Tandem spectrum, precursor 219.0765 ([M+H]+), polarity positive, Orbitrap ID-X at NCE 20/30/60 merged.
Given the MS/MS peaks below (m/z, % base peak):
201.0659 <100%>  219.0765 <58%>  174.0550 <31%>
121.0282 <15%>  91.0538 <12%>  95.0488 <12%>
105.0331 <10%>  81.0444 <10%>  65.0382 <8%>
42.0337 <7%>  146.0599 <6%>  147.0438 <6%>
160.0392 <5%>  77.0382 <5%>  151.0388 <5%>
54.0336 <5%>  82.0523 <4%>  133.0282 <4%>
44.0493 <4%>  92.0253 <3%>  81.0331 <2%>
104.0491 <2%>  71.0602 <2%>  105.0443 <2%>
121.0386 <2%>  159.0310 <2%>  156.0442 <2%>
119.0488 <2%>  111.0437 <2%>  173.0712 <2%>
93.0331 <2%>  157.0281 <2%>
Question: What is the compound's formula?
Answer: C11H10N2O3
Question: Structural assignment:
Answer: Cn1cc(Oc2ccccc2C(=O)O)cn1
